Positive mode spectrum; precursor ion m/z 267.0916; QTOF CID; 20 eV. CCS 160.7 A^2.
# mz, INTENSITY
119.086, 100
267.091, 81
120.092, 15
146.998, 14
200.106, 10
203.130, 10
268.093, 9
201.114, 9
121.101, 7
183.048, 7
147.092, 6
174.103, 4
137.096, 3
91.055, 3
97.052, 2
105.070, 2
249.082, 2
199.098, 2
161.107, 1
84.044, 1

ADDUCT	[M+H]+
FORMULA	C11H14N4O2S
GROUPS	sulfonamide, benzene ring
SMILES	Cc1cc(C)c(S(=O)(=O)Nc2ncn[nH]2)c(C)c1
NAME	2,4,6-trimethyl-N-(1H-1,2,4-triazol-3-yl)benzene-1-sulfonamide
